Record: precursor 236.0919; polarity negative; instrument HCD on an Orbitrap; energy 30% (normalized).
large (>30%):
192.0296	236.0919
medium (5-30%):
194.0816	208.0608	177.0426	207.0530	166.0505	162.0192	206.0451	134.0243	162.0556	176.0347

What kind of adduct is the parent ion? [M-H]-. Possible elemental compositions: C13H16FNS (+1.8 ppm), C10H17F2NOS (-3.0 ppm), C12H15NO4 (-3.9 ppm); 5 CHNOPSFCl formulas within 5 ppm. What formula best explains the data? C12H15NO4. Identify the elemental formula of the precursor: C12H14NO4-. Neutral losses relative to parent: C2H4 (ethylene) to 208.0608, C2H2O (ketene) to 194.0816. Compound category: Benzoic acids and derivatives. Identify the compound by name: Ethopabate. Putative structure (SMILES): CCOc1cc(NC(C)=O)ccc1C(=O)OC.
